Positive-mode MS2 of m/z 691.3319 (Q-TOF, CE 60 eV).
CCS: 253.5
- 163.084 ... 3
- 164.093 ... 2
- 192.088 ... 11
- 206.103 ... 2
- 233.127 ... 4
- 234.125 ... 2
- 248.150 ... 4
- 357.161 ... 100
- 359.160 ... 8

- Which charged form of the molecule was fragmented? [2M+Na]+
- Which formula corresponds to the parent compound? C18H26N2O2S
- Calculated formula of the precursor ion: C36H52N4NaO4S2+
- Unsaturation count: 7
- Structure, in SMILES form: CC(=O)N1CCCN(C(=O)C(Sc2ccccc2)C(C)C)CC1
